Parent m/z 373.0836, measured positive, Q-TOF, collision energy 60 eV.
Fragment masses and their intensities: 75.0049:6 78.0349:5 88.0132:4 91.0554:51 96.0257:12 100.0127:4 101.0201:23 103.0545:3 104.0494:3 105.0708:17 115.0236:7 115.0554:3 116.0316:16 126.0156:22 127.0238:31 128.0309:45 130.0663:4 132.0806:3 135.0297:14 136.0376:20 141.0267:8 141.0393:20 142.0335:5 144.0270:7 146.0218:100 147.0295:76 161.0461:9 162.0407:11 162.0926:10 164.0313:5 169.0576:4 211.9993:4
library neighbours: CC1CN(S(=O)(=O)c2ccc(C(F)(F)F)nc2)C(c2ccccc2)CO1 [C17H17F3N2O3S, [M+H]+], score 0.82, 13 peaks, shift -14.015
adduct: [M+H]+
neutral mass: 372.0755
formula: C16H15F3N2O3S
rdbe: 9
smiles: FC(F)(F)c1ccc(S(=O)(=O)N2CCOCC2c2ccccc2)cn1
